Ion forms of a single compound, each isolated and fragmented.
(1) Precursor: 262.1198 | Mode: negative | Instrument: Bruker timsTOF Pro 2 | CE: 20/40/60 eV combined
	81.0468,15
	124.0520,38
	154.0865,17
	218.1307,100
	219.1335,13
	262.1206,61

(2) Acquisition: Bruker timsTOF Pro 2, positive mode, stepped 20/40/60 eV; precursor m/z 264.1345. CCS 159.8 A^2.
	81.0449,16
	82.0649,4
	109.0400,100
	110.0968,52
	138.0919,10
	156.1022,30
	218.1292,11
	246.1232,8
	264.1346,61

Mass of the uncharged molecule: 263.1271 from 262.1198 as [M-H]-; 263.1272 from 264.1345 as [M+H]+.
- Composition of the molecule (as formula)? C13H17N3O3
- Write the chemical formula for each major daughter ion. from the [M+H]+ precursor, 218.1292 C12H16N3O+, 156.1022 C8H14NO2+, 110.0968 C7H12N+, 109.0400 C5H5N2O+, 81.0449 C4H5N2+
- Candidate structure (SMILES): Cc1nc(C(=O)N2CCC3(C(=O)O)CCCC23)c[nH]1
- Compound: rac-(3aR,6aS)-1-(2-methyl-1H-imidazole-4-carbonyl)-octahydrocyclopenta[b]pyrrole-3a-carboxylic acid
